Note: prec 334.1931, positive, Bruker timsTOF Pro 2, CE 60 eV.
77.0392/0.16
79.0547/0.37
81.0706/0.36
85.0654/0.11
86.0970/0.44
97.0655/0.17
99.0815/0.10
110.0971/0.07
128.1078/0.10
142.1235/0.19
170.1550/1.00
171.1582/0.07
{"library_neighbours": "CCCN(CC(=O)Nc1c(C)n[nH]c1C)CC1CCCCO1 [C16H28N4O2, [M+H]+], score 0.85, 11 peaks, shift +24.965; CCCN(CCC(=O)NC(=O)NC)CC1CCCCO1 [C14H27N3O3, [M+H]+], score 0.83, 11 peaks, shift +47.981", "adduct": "[M+H]+", "candidate_formulas": "C19H28NO2P (+0.2 ppm), C18H24FN3O2 (+1.7 ppm), C16H32NO2PS (-9.9 ppm); 27 CHNOPSFCl formulas within 10 ppm", "formula": "C18H24FN3O2", "smiles": "N(CCC)(Cc1nc(-c2ccccc2F)no1)CC1CCCCO1"}
